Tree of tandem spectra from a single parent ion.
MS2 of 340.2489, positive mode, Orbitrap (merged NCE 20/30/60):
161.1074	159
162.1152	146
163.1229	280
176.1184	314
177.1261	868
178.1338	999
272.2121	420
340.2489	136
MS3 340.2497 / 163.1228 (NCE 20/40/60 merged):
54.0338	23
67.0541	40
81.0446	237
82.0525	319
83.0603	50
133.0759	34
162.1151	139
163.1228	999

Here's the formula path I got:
C20H30N5+, minus C10H15N3 gives C10H15N2+
{"adduct": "[M+H]+", "formula": "C20H29N5", "smiles": "N1(c2cc(CNC(c3ncc[nH]3)C3CCCCC3)ccn2)CCCC1"}
